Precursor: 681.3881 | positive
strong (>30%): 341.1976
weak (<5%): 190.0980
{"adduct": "[2M+H]+", "formula": "C19H24N4O2", "fragments": "341.1976 C19H25N4O2+", "smiles": "c1(C)cc(=O)c(-c2noc(C34CCCCC3NCC4)n2)c2n1CCC2", "instrument": "Bruker timsTOF Pro 2", "collision_energy": "40 eV", "ccs": "266.0"}
